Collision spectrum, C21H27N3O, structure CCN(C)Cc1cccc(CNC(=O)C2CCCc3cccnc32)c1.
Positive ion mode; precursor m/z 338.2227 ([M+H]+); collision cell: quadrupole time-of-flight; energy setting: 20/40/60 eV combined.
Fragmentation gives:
338.224/100 (C21H28N3O+); 132.082/47 (C9H10N+); 105.071/33 (C8H9+); 279.150/28 (C18H19N2O+); 117.058/14 (C8H7N+); 130.066/12 (C9H8N+); 120.082/9 (C8H10N+); 160.077/7 (C10H10NO+)
Collision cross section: 177.3
